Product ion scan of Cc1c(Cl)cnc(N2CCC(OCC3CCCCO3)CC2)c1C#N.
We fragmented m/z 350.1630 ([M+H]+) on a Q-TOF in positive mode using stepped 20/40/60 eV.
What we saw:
mz,intensity,formula
180.033,100,C8H7ClN3+
234.080,93,C12H13ClN3+
206.049,18,C10H9ClN3+
350.164,9,C18H25ClN3O2+
151.007,7,C7H4ClN2+
153.022,6,C7H6ClN2+
217.053,3,C12H10ClN2+
126.012,3,C6H5ClN+
192.036,3,
117.046,3,
178.018,2,C8H5ClN3+
CCS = 177.6
